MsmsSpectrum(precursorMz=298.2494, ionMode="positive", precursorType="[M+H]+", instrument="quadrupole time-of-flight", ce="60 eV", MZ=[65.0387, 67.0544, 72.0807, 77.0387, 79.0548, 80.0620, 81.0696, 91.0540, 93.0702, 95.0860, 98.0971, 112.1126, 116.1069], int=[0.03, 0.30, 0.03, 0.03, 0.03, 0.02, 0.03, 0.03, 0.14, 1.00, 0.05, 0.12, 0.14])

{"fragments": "116.1069 C6H14NO+; 112.1126 C7H14N+; 95.0860 C7H11+; 93.0702 C7H9+; 67.0544 C5H7+", "formula": "C16H31N3O2", "smiles": "CNCC(=O)NCC1(N2CCOC(C)(C)C2)CCCCC1"}
